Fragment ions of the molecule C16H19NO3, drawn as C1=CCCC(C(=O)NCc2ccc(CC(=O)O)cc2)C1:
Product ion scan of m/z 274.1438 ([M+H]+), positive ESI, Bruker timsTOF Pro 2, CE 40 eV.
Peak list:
30-100%:
105.070 107.050 149.060
5-30%:
77.039 79.055 81.070 103.055 131.049
CCS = 170.5
